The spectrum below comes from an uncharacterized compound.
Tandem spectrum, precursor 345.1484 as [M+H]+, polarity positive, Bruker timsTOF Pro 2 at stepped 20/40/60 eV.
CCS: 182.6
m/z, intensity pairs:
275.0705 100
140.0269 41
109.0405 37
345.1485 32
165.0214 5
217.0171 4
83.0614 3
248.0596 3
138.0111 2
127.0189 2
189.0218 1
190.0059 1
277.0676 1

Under [M+H]+, neutral M equals 345.1484 - 1.0073 = 344.1411 Da.
Searched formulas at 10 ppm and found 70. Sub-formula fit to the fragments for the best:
C13H18F2N6O3 +0.8 ppm, 76%
C10H23Cl2FN8 +1.3 ppm, 75%
C18H21ClN4O +2.1 ppm, 98%
C17H21N4O2P +2.6 ppm, 98%
C8H19ClF2N10O +3.3 ppm, 74%
Both C18H21ClN4O and C17H21N4O2P annotate the same product ions, yet the formula is C18H21ClN4O (+2.1 ppm, RDBE 10).
Major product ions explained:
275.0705 C13H12ClN4O+, loss of C5H10
248.0596 C12H11ClN3O+, loss of C6H11N
217.0171 C11H6ClN2O+, loss of C7H16N2
165.0214 C8H6ClN2+, loss of C10H16N2O
140.0269 C7H7ClN+, loss of C11H15N3O
109.0405 C5H5N2O+, loss of C13H17ClN2
83.0614 C4H7N2+, loss of C14H15ClN2O
The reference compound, CCC(CC)n1ncc(C(=O)Nc2ccc(CC#N)cc2Cl)c1C, has the formula C18H21ClN4O.
